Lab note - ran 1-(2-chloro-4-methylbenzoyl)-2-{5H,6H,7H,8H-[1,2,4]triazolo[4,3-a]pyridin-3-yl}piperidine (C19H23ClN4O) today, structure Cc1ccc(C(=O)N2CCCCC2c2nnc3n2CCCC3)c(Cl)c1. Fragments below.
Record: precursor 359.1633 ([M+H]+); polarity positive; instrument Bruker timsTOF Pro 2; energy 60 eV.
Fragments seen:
82.041:3 89.040:6 99.001:3 124.088:21 125.016:38 153.011:100
